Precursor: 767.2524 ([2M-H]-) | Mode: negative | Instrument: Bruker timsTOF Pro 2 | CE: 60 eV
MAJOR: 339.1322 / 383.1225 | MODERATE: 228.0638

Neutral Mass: 384.1297
Formula: C18H19F3N2O4
